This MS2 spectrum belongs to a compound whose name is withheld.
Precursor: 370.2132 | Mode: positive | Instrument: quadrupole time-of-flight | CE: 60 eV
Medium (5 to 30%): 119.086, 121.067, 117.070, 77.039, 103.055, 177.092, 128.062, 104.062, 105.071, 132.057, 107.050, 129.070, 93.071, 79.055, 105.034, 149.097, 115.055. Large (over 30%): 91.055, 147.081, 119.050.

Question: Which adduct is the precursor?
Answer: [M+H]+
Question: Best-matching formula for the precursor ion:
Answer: C21H28N3O3+
Question: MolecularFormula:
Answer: C21H27N3O3
Question: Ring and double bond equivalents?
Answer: 10
Question: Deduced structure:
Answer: COc1cc2c(cc1CNCc1ccnc(N3CCOCC3)c1)OC(C)C2
